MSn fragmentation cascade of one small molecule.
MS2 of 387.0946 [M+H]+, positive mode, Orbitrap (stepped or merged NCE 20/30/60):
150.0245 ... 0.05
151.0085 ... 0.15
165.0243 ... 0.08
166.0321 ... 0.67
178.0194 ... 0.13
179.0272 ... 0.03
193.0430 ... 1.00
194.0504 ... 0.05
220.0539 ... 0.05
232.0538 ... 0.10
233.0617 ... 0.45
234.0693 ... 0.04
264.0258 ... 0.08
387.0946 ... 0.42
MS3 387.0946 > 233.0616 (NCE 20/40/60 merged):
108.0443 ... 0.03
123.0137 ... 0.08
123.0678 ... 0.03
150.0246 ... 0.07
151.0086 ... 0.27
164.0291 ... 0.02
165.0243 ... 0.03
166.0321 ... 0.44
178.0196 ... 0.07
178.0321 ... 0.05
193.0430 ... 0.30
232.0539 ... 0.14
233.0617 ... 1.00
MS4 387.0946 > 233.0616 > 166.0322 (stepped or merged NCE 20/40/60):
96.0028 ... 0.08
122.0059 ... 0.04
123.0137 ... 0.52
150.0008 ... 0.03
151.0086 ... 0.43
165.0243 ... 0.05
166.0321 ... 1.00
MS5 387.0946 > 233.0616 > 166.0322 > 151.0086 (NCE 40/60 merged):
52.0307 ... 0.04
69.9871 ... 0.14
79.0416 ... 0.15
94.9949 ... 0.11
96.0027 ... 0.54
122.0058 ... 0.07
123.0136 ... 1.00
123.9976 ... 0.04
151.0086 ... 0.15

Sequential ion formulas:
C18H19N4O2S2+ -(C7H8NOS)-> C11H11N3OS+ -(C3H3N2)-> C8H8NOS+ -(CH3)-> C7H5NOS+
Best-fit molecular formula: C18H18N4O2S2. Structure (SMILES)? COc1ccc2c(c1)SCC(NNC1=Nc3ccc(OC)cc3SC1)=N2.
